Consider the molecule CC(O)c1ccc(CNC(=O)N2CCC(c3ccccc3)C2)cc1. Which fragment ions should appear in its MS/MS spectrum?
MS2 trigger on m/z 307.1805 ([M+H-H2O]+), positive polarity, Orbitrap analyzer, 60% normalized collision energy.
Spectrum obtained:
91.0539 | 100% C7H7+; 146.0960 | 74% C10H12N+; 131.0852 | 70% C10H11+; 129.0695 | 67% C10H9+; 55.0541 | 36% C4H7+
